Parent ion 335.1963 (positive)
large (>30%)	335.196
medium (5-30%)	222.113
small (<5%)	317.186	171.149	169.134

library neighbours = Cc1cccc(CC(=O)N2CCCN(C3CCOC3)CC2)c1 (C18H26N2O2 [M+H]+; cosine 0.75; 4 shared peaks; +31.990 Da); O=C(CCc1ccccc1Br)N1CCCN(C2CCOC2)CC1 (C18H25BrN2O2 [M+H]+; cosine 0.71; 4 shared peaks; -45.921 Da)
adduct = [M+H]+
formula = C18H26N2O4
groups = amide, methoxy, tertiary amine, benzene ring
smiles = COc1ccccc1OCC(=O)N1CCCN(C2CCOC2)CC1
instrument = Orbitrap ID-X
collision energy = NCE 20%
